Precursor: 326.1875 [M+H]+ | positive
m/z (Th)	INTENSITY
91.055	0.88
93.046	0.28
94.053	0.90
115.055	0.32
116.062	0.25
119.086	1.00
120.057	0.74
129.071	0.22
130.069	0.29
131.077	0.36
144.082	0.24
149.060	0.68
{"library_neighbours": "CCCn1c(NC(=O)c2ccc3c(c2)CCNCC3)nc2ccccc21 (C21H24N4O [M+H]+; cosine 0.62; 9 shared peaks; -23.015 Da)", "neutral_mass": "325.1790", "candidate_formulas": "C19H23N3O2 (+3.7 ppm), C9H21F2N9O2 (+4.9 ppm), C15H29ClFNO3 (-5.5 ppm); 26 CHNOPSFCl formulas within 10 ppm", "formula": "C19H23N3O2", "fragments": "144.082 C10H10N+, 120.057 C6H6N3+, 119.086 C9H11+, 116.062 C9H8+, 115.055 C9H7+, 94.053 C5H6N2+, 93.046 C5H5N2+, 91.055 C7H7+", "diagnostic_ions": "91.055 = benzyl/tropylium", "rdbe": "10", "smiles": "Cc1ccc(C)c(C2CN(C(=O)c3ccc(C)nn3)C(C)CO2)c1", "name": "2-(2,5-dimethylphenyl)-5-methyl-4-(6-methylpyridazine-3-carbonyl)morpholine", "instrument": "Bruker timsTOF Pro 2", "collision_energy": "60 eV", "ccs": "172.5"}
